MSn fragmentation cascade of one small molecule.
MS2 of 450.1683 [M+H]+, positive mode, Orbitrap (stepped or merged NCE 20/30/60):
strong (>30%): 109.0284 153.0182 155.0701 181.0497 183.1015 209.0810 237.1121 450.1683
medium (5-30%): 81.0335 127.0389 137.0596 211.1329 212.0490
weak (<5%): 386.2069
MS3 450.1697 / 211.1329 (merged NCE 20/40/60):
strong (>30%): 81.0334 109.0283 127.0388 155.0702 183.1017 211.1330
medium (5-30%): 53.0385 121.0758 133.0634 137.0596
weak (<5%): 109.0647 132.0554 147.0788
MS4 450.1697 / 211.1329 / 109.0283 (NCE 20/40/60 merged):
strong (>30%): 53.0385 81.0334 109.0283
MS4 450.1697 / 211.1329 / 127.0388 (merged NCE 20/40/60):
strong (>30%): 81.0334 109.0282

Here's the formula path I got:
C21H28N3O6S+, minus C9H9N3O3S gives C12H19O3+
Formula: C21H27N3O6S
Smiles: CCOc1cc(C(=O)Nc2ccc3c(c2)N(C)S(=O)(=O)N3C)cc(OCC)c1OCC
